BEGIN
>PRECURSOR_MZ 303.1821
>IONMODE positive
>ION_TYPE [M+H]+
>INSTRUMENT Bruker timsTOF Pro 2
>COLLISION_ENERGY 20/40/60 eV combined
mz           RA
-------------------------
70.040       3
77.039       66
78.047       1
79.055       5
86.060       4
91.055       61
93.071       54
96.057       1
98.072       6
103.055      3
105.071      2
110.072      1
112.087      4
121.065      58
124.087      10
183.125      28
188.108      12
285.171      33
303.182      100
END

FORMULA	C16H22N4O2
SMILES	CCn1cnnc1C1CN(Cc2ccc(CO)cc2)CCO1
NAME	(4-{[2-(4-ethyl-4H-1,2,4-triazol-3-yl)morpholin-4-yl]methyl}phenyl)methanol
